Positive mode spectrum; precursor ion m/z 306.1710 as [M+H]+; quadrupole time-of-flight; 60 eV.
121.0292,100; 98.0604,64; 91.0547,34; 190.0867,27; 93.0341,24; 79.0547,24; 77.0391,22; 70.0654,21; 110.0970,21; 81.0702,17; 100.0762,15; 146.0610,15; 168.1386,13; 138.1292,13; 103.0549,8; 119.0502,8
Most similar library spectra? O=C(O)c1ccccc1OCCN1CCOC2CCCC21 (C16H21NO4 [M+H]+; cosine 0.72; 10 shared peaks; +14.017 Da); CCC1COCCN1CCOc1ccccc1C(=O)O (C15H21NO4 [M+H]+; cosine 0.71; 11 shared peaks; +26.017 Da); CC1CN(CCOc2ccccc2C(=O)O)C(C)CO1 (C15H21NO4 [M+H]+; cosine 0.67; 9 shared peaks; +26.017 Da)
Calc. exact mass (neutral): 305.1627
Candidate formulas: C17H23NO4 (+3.3 ppm), C7H22ClF2N9 (-5.7 ppm), C14H27NO4S (-7.7 ppm), C18H24FNS (+7.8 ppm), C10H20FN7O3 (+8.4 ppm); 18 CHNOPSFCl formulas within 10 ppm
Give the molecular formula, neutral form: C17H23NO4
Ion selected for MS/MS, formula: C17H24NO4+
Assign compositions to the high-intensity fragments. 190.0867 C11H12NO2+; 121.0292 C7H5O2+; 98.0604 C5H8NO+; 93.0341 C6H5O+; 91.0547 C7H7+
Does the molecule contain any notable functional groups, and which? carboxylic acid, tertiary amine, benzene ring, morpholine
Give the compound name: 2-[2-(octahydro-2H-1,4-benzoxazin-4-yl)ethoxy]benzoic acid
Predicted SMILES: O=C(O)c1ccccc1OCCN1CCOC2CCCCC21
